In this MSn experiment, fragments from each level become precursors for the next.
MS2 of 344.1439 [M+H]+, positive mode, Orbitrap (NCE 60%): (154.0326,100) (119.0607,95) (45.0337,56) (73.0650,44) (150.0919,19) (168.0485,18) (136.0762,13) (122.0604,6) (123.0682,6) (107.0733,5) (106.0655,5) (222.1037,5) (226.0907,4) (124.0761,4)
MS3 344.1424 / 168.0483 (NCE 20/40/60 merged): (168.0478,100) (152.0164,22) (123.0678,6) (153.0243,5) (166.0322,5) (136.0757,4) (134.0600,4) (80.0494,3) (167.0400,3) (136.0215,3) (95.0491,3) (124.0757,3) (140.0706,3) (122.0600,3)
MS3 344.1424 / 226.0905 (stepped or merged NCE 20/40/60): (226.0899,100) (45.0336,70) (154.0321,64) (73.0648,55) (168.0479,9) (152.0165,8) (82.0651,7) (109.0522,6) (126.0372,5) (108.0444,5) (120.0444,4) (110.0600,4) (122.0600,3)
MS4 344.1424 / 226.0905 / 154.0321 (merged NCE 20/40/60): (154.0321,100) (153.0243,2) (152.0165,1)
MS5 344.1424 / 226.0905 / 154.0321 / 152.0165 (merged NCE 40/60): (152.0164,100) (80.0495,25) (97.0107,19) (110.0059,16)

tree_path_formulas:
C18H22N3O2S+, minus C10H12N2O gives C8H10NOS+
C18H22N3O2S+, minus C7H6N2 gives C11H16NO2S+, minus C4H8O gives C7H8NOS+, minus H2 gives C7H6NOS+
formula	C18H21N3O2S
smiles	C(COC)COc1ccnc(CSc2nc3ccccc3[nH]2)c1C
